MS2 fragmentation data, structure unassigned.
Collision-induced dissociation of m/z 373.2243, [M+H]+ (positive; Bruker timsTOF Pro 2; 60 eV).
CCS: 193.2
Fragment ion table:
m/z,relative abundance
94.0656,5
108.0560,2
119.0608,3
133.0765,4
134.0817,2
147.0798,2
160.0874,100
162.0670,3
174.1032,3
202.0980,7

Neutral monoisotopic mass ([M+H]+): 373.2243 - 1.0073 = 372.2170 Da
Elemental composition C20H28N4O3 (+2.4 ppm, RDBE 9), picked from 49 formulas within 10 ppm.
Here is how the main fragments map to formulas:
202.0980 C11H12N3O+, loss of C9H17NO2
174.1032 C10H12N3+, loss of C10H17NO3
160.0874 C9H10N3+, loss of C11H19NO3
94.0656 C6H8N+, loss of C14H21N3O3
Give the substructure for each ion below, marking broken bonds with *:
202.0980 *C(=O)CCc1c(C)nc2ccnn2c1C
174.1032 *CCc1c(C)nc2ccnn2c1C
160.0874 *Cc1c(C)nc2ccnn2c1C
Top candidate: 3-{5,7-dimethylpyrazolo[1,5-a]pyrimidin-6-yl}-1-{2-methyl-1,9-dioxa-4-azaspiro[5.5]undecan-4-yl}propan-1-one, C20H28N4O3, SMILES Cc1nc2ccnn2c(C)c1CCC(=O)N1CC(C)OC2(CCOCC2)C1
